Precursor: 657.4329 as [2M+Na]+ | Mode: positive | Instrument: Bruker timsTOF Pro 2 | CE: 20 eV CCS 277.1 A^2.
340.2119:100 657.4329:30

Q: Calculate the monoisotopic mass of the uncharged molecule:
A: 317.2216
Q: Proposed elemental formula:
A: C17H27N5O
Q: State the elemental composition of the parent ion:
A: C34H54N10NaO2+
